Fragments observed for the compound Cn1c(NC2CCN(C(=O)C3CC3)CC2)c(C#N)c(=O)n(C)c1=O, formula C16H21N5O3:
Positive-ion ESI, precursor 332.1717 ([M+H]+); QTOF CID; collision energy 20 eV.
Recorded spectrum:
ProductMz	rel_int	annotation
69.0340	0.02	C4H5O+
84.0809	0.06	C5H10N+
152.1077	0.08	C9H14NO+
181.0730	0.04	C7H9N4O2+
249.0991	0.03
264.1465	1.00	C12H18N5O2+
332.1723	0.32	C16H22N5O3+
